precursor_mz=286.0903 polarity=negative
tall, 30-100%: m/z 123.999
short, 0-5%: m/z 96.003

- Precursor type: [M-H]-
- Identify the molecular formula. C16H17NO2S
- Ion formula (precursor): C16H16NO2S-
- Annotate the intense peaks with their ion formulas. 123.999 C6H4OS-; 96.003 C5H4S-
- Detected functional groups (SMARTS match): amide; phenol; thioether; benzene ring
- Report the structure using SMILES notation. CN(C)C(=O)c1cccc(CSc2ccc(O)cc2)c1
- Instrument: Bruker timsTOF Pro 2
- CE: 60 eV
- Collision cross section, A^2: 175.6
